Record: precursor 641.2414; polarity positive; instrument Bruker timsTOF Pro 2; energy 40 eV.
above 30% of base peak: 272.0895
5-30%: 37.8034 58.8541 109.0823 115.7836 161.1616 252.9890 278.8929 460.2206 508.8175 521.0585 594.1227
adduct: [2M+H]+
formula: C16H17FN2O4
